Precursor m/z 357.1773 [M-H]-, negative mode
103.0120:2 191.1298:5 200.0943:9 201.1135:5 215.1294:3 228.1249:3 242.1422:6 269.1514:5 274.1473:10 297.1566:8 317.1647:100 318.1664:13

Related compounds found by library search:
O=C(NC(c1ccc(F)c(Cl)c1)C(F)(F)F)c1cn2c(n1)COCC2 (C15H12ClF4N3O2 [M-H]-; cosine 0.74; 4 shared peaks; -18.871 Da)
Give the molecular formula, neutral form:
C14H21F3N8
Major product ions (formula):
317.1647 C14H18FN8-, 297.1566 C14H17N8-, 191.1298 C10H15N4-
Proposed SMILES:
CC(C)c1nc(C2CCCCN2Cc2nnnn2CC(F)(F)F)n[nH]1
Which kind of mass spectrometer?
Bruker timsTOF Pro 2
Which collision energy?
20/40/60 eV combined
Collision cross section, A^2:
176.7
